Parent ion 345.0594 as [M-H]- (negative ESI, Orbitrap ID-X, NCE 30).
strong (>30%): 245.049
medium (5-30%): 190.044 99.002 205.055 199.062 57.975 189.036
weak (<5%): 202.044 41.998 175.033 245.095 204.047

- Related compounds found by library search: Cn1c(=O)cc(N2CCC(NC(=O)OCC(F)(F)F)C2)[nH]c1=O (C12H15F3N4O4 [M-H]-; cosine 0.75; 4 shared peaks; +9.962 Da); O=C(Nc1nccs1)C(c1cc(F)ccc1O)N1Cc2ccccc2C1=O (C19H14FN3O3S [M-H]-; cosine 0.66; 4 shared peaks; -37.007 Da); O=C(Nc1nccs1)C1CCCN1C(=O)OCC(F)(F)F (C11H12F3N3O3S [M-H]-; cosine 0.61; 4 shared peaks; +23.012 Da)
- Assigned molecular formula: C14H14N6OS2
- Determine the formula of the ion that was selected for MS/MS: C14H13N6OS2-
- Which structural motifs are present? amide, thioether, benzene ring, thiazole
- Give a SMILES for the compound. c1(NC(=O)CSc2nnc(-c3ccc(C)cc3)n2N)nccs1
